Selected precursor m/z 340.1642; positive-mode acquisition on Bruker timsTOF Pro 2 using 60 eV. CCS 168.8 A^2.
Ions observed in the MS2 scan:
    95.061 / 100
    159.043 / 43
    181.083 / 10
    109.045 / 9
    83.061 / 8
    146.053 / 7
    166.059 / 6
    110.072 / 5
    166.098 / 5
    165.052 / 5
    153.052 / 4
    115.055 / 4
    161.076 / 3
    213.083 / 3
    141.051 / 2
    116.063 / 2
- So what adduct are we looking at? [M+H]+
- Formula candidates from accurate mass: C7H21F4N9S (-2.2 ppm), C17H20F3N3O (+3.2 ppm), C14H27ClFN3OS (+6.4 ppm), C14H21N5O5 (+7.8 ppm); 43 CHNOPSFCl formulas within 10 ppm
- Chemical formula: C17H20F3N3O
- Precursor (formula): C17H21F3N3O+
- How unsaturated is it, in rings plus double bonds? 8
- What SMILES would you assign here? CCC(Cc1ccc(C(F)(F)F)cc1)C(=O)NCc1ccnn1C
